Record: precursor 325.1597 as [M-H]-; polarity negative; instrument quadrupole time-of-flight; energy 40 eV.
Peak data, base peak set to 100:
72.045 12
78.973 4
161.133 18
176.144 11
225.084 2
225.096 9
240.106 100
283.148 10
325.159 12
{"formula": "C16H26N2O3S", "smiles": "CNC(=O)CCNS(=O)(=O)c1c(C)cc(C(C)(C)C)cc1C", "name": "3-(4-tert-butyl-2,6-dimethylbenzenesulfonamido)-N-methylpropanamide"}
